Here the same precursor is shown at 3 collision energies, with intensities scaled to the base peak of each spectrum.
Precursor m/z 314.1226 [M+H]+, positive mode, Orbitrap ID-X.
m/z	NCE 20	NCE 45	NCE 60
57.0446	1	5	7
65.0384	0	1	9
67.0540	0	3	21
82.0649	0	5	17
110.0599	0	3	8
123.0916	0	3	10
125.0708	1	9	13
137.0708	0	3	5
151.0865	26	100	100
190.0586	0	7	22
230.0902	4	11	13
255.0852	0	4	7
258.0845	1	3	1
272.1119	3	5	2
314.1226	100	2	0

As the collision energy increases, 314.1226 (C13H15F3N5O+) gives way to 151.0865 (C8H11N2O+) as the dominant ion.
Major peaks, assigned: 230.0902 C10H11F3N3+; 190.0586 C7H7F3N3+; 151.0865 C8H11N2O+; 125.0708 C6H9N2O+; 82.0649 C5H8N+; 67.0540 C5H7+
Which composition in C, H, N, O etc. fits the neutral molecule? C13H14F3N5O
What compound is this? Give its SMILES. FC(F)(F)c1ccnc(N2CCCC(c3nnc(C)o3)C2)n1
